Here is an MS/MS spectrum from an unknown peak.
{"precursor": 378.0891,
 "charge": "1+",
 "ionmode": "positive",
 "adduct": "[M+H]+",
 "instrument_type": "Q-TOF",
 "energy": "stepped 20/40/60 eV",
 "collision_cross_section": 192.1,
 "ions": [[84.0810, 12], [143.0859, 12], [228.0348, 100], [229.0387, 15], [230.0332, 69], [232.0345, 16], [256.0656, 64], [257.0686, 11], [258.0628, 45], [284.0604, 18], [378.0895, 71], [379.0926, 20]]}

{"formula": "C17H17Cl2N5O", "groups": "amide; nitrile; benzene ring; piperidine; aryl chloride", "smiles": "n1(C(C)C(=O)N2CCC(c3c(Cl)cccc3Cl)CC2)cnc(C#N)n1"}
